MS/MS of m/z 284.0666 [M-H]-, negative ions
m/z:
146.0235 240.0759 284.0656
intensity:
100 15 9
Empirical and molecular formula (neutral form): C14H11N3O4
rdbe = 11
What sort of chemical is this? Organic acids and derivatives > Carboxylic acids and derivatives > Amino acids, peptides, and analogues
Identify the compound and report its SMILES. O=C(O)C(Cc1cnc[nH]1)N1C(=O)c2ccccc2C1=O
Compound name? phathalic-anhydride L-histidine
MS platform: Orbitrap ID-X
Which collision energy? 15% (normalized)
